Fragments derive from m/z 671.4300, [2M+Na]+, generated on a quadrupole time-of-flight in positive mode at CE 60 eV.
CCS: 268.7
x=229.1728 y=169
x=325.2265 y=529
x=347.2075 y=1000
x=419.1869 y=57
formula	C21H28N2O
precursor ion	C42H56N4NaO2+
fragments	347.2075 C21H28N2NaO+
smiles	CCc1cccc2c(C3CCN(C(=O)CC4CCC4)CC3)c[nH]c12
